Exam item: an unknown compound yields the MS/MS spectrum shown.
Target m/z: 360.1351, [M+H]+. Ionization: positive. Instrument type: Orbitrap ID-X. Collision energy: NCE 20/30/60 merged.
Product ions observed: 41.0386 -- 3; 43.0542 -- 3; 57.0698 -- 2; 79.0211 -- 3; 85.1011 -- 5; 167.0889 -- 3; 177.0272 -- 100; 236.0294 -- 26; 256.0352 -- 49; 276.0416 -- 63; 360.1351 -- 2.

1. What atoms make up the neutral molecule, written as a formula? C16H20F3N3OS
2. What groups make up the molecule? amide; thiophene; pyrazole; trifluoromethyl
3. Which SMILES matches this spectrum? CC(C)CC(C)c1sccc1NC(=O)c1cn(C)nc1C(F)(F)F
4. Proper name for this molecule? Penthiopyrad
